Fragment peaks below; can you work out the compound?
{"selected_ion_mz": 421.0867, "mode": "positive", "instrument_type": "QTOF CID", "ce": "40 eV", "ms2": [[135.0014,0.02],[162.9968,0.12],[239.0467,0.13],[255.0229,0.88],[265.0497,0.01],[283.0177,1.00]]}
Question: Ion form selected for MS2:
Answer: [M+H]+
Question: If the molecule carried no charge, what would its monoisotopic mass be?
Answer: 420.0780
Question: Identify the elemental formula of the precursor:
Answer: C22H17N2O5S+
Question: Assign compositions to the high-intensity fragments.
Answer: 283.0177 C14H7N2O3S+, 255.0229 C13H7N2O2S+
Question: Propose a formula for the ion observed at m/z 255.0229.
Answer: C13H7N2O2S+
Question: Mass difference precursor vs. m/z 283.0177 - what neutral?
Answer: C8H10O2
Question: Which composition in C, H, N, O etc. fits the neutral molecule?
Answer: C22H16N2O5S
Question: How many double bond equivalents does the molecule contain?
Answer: 16
Question: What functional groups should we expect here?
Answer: lactam; phenol; benzene ring; thiazole
Question: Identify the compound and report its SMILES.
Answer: CCOc1cc(C2c3c(oc4ccccc4c3=O)C(=O)N2c2nccs2)ccc1O
